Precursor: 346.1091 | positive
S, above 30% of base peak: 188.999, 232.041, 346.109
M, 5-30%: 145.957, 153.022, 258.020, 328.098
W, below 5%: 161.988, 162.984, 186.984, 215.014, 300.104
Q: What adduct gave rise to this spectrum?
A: [M+H]+
Q: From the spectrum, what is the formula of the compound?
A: C15H21Cl2N3O2
Q: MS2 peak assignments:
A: 328.098 C15H20Cl2N3O+; 300.104 C14H20Cl2N3+; 258.020 C10H10Cl2N3O+; 232.041 C9H12Cl2N3+; 188.999 C7H7Cl2N2+; 162.984 C5H5Cl2N2+; 153.022 C7H6ClN2+; 145.957 C5H2Cl2N+
Q: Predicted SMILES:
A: CCCCC(O)C(=O)N1CCN(c2ncc(Cl)cc2Cl)CC1
Q: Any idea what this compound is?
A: 1-[4-(3,5-dichloropyridin-2-yl)piperazin-1-yl]-2-hydroxyhexan-1-one
Q: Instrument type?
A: Bruker timsTOF Pro 2
Q: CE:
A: stepped 20/40/60 eV
Q: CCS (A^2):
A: 183.2
